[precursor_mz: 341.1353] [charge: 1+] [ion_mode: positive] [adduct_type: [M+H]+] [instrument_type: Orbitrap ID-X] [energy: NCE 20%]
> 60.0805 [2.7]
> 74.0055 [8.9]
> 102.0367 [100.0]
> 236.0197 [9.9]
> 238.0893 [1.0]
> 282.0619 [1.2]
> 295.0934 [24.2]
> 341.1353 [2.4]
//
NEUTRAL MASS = 340.1279
FORMULA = C16H24N2O2S2
PRECURSOR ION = C16H25N2O2S2+
FRAGMENTS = 295.0934 C14H19N2OS2+; 236.0197 C11H10NOS2+; 102.0367 C4H8NS+
NEUTRAL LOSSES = C2H6O (ethanol) to 295.0934
RDBE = 6
GROUPS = ester, thiophene
SMILES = CCOC(=O)c1c(NC(=S)N(C)CC)sc2c1C(C)CCC2
